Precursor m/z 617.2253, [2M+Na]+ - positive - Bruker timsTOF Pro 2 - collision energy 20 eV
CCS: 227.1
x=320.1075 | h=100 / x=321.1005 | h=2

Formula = C15H17F2NO3
Precursor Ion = C30H34F4N2NaO6+
